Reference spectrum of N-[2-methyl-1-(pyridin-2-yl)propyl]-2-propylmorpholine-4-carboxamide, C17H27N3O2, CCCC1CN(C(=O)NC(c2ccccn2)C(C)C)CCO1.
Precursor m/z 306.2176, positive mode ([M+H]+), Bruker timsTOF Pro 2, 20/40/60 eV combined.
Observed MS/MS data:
177.1029 (100, C10H13N2O+), 134.0971 (84, C9H12N+), 118.0657 (14, C8H8N+), 93.0579 (14, C6H7N+), 119.0732 (10, C8H9N+), 92.0501 (7, C6H6N+), 130.1232 (4, C7H16NO+), 106.0654 (4, C7H8N+)
